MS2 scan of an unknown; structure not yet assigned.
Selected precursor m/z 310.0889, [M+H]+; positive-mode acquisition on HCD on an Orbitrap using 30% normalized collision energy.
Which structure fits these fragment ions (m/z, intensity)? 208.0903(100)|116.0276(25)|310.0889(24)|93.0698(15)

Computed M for [M+H]+: 310.0889 - 1.0073 = 309.0816
Elemental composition C13H16ClN5S (+0.4 ppm, RDBE 8), picked from 25 formulas within 5 ppm.
Candidate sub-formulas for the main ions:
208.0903 C10H14N3S+, loss of C3H3ClN2
116.0276 C3H6N3S+, loss of C10H11ClN2
93.0698 C7H9+, loss of C6H8ClN5S
Interpreted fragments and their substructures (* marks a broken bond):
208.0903 *C1CC2CCC(C1)N2c1nc(C)ns1
116.0276 *N(*)c1nc(C)ns1
Compound: Cc1nsc(N2C3CCC2CC(n2cc(Cl)cn2)C3)n1; Formula: C13H16ClN5S
Similar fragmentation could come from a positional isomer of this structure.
